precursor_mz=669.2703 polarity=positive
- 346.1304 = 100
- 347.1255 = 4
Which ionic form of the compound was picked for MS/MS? [2M+Na]+
Predicted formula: C16H22ClN3O2
MS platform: Bruker timsTOF Pro 2
Collision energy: 40 eV
CCS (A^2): 256.8
